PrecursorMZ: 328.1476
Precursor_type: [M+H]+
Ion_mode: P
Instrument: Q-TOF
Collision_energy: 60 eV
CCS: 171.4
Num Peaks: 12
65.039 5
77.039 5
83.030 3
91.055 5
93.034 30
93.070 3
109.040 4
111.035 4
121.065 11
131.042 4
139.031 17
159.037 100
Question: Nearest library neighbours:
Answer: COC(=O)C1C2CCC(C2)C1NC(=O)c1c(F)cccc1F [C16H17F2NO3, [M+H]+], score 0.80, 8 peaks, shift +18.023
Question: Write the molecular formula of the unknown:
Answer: C15H19F2N3O3
Question: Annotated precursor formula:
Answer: C15H20F2N3O3+
Question: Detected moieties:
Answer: ester; amide; methoxy; pyrazole
Question: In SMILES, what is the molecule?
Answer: COC(=O)C1C2CCC(C2)C1NC(=O)c1cnn(C)c1C(F)F
